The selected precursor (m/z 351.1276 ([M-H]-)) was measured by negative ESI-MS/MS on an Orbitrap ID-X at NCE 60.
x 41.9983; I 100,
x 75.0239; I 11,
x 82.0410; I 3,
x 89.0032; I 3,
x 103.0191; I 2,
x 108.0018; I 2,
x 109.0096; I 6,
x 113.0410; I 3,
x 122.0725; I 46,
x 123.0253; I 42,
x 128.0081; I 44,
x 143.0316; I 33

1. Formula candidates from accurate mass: C15H26Cl2F4 (+0.3 ppm), C16H18F2N4O3 (+0.5 ppm), C12H17FN10S (+1.8 ppm), C20H21N2O2P (+2.3 ppm), C13H19F3N4O4 (-2.7 ppm); 40 CHNOPSFCl formulas within 5 ppm
2. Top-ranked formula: C16H18F2N4O3
3. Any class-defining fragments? 41.9983 = cyanate
4. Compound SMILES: COc1ccc(F)c(C(=O)NCC2CCC(c3n[nH]c(C)n3)O2)c1F
